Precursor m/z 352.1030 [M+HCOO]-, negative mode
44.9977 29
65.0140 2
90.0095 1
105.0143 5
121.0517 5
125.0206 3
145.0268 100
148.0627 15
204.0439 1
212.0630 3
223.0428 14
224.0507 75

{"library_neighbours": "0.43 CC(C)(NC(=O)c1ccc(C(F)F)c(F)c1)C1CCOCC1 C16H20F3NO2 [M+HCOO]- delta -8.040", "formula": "C14H12F3N5", "smiles": "Cn1ncc2c(NCCc3ccc(F)c(F)c3F)ncnc21", "instrument": "Orbitrap ID-X", "collision_energy": "NCE 60"}
